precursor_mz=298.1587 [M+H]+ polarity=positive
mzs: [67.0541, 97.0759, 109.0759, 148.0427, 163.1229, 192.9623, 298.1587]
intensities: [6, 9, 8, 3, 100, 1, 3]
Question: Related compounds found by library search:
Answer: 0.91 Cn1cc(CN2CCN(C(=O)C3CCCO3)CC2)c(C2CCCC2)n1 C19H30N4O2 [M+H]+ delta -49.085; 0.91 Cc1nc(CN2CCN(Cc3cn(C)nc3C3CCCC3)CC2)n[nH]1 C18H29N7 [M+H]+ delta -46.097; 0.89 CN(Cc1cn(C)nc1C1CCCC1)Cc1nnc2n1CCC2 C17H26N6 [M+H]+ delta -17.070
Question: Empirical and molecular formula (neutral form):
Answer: C14H23N3O2S
Question: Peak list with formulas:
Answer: 163.1229 C10H15N2+, 109.0759 C6H9N2+, 97.0759 C5H9N2+
Question: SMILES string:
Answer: Cn1cc(CN2CCS(=O)(=O)CC2)c(C2CCCC2)n1
Question: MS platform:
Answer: Orbitrap ID-X
Question: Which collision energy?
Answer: NCE 30
